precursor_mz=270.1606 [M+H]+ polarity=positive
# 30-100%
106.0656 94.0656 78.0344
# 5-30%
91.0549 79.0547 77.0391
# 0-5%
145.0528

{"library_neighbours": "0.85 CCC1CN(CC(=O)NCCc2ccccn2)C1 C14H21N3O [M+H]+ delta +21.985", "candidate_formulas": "C16H19N3O (+1.9 ppm), C13H20FN3O2 (-2.3 ppm), C14H24NO2P (-4.2 ppm), C11H19F4N3 (+6.7 ppm); 11 CHNOPSFCl formulas within 10 ppm", "formula": "C16H19N3O", "diagnostic_ions": "91.0549 = benzyl/tropylium, 77.0391 = phenyl", "smiles": "CN(CCc1ccccn1)C(=O)C(N)c1ccccc1", "instrument": "Bruker timsTOF Pro 2", "collision_energy": "60 eV", "ccs": "163.4"}
